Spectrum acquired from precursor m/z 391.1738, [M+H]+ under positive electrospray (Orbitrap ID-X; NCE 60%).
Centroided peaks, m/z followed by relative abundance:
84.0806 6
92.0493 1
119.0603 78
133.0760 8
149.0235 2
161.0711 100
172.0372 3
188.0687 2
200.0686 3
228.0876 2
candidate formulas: C20H21F3N4O (-0.6 ppm), C19H28F2O4S (-2.9 ppm), C25H26O2S (+3.0 ppm); 52 CHNOPSFCl formulas within 5 ppm
formula: C20H21F3N4O
precursor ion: C20H22F3N4O+
fragments: 200.0686 C10H9F3N+; 161.0711 C9H9N2O+; 133.0760 C8H9N2+; 119.0603 C7H7N2+; 84.0806 C5H10N+
name: Flibanserin
smiles: O=c1[nH]c2ccccc2n1CCN1CCN(c2cccc(C(F)(F)F)c2)CC1
